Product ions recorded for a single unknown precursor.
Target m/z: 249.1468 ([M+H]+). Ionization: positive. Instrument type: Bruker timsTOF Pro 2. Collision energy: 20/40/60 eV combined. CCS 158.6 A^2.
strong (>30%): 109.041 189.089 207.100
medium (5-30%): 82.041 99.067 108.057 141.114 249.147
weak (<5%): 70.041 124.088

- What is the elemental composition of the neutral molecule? C11H16N6O
- Top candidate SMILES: Cc1cc(C(=O)NCc2nncn2C(C)C)[nH]n1
